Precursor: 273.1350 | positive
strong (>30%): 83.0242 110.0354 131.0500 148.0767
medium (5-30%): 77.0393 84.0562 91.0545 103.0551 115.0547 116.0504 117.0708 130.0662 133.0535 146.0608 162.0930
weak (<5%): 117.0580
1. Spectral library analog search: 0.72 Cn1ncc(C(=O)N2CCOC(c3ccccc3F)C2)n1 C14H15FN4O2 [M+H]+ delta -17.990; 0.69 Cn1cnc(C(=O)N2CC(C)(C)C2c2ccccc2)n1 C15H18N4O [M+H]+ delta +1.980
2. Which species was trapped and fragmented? [M+H]+
3. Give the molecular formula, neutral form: C14H16N4O2
4. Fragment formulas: 148.0767 C9H10NO+; 146.0608 C9H8NO+; 133.0535 C6H5N4+; 131.0500 C9H7O+; 130.0662 C9H8N+; 117.0708 C9H9+; 110.0354 C4H4N3O+; 103.0551 C8H7+
5. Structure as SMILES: CC1CCN(C(=O)c2ncn(C)n2)c2c(O)cccc21
6. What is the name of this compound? 4-methyl-1-(1-methyl-1H-1,2,4-triazole-3-carbonyl)-1,2,3,4-tetrahydroquinolin-8-ol
7. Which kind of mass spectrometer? Bruker timsTOF Pro 2
8. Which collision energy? 60 eV
9. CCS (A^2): 156.8
